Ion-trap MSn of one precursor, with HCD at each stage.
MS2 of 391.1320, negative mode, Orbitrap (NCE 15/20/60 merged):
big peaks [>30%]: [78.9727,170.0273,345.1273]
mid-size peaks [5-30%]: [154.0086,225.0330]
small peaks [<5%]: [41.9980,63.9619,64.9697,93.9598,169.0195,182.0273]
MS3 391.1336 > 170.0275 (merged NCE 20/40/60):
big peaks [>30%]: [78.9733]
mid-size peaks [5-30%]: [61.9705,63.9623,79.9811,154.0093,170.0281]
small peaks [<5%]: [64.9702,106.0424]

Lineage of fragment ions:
C19H23N2O5S- -(C12H15NO3)-> C7H8NO2S-
- Ion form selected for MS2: [M+HCOO]-
- Predicted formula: C18H22N2O3S
- Resolved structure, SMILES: c1ccc(C(CC)C(=O)NCCc2ccc(S(N)(=O)=O)cc2)cc1
